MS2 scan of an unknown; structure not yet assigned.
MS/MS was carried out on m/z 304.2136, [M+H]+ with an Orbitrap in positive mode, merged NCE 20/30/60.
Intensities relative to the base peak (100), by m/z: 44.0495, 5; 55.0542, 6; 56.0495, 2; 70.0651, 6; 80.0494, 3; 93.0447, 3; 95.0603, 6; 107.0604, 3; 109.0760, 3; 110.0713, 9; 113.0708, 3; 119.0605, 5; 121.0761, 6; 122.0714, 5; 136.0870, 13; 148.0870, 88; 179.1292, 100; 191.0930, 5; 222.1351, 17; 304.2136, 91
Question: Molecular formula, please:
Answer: C16H25N5O
Question: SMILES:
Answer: Cc1ccc(N2CC(N(C)C(=O)NC3CCCCC3)C2)nn1
